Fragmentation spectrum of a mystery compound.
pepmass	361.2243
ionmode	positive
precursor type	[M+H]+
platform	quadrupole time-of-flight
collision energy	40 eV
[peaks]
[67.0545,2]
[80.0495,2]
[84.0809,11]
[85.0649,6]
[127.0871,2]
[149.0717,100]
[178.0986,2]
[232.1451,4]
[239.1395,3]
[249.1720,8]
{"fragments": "249.1720 C13H21N4O+, 239.1395 C12H19N2O3+, 232.1451 C13H18N3O+, 149.0717 C8H9N2O+, 85.0649 C5H9O+, 84.0809 C5H10N+", "formula": "C19H28N4O3", "groups": "amide; pyrrolidine; pyrazole", "smiles": "CC1C(NC(=O)C2CCOCC2)CCN1C(=O)c1cc(C2CC2)nn1C"}
